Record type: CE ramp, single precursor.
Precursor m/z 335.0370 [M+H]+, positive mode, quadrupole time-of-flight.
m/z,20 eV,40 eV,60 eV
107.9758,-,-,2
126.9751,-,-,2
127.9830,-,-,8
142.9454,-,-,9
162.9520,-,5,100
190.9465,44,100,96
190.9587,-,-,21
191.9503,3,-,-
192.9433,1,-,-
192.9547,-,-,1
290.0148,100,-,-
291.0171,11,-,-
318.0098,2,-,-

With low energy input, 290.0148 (C12H11Cl2FNO2+) is the prominent product ion; with high energy input, 162.9520 (C6H2Cl2F+) is.
- Molecular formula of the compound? C13H13Cl2FN2O3
- Molecular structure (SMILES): COC1CC(C(N)=O)N(C(=O)c2cc(F)c(Cl)cc2Cl)C1
